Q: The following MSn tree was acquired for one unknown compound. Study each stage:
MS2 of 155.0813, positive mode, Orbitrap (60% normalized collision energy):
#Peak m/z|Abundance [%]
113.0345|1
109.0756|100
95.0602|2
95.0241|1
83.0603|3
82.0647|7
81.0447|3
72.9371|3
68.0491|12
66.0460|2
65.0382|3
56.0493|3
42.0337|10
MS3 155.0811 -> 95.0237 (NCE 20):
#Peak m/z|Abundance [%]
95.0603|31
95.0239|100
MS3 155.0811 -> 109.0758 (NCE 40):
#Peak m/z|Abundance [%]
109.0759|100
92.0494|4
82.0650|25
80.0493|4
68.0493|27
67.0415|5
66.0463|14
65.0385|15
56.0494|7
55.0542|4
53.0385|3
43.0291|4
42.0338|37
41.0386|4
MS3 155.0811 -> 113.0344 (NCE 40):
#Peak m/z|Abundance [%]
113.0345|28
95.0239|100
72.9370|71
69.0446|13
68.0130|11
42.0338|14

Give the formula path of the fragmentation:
C7H11N2O2+ -(C3H8O)-> C4H3N2O+
C7H11N2O2+ -(CH2O2)-> C6H9N2+
C7H11N2O2+ -(C3H6)-> C4H5N2O2+
State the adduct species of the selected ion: [M+H]+
MolecularFormula: C7H10N2O2
Which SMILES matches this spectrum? Cc1cc(CC(=O)O)n(C)n1
